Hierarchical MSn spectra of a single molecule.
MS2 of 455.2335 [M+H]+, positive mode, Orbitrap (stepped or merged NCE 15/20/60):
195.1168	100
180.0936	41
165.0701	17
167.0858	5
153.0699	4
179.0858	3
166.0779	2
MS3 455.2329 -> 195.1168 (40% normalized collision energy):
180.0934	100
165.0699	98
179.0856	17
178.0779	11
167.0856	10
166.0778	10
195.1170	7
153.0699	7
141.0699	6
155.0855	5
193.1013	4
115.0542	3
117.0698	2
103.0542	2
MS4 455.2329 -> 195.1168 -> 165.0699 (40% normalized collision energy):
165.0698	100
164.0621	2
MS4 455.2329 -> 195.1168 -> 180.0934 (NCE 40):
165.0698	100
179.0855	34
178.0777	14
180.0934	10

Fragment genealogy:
C29H31N2O3+ -(C14H16N2O3)-> C15H15+ -(C2H6)-> C13H9+
C29H31N2O3+ -(C14H16N2O3)-> C15H15+ -(CH3)-> C14H12+
{"formula": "C29H30N2O3", "smiles": "Cc1ccc(C(NC(=O)Cc2ccc(OCc3c(C)noc3C)cc2)c2ccccc2)c(C)c1"}
